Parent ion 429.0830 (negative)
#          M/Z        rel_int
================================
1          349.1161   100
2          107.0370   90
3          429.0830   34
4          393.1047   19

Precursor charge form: [M+Cl]-. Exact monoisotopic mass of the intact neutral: 394.1140. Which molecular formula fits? C19H17F3N2O4. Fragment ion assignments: 349.1161 C18H16F3N2O2-. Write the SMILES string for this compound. COc1ccc(N2CC(CNC(=O)c3cccc(C(F)(F)F)c3)OC2=O)cc1. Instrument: Orbitrap ID-X. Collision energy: NCE 15/20/60 merged.
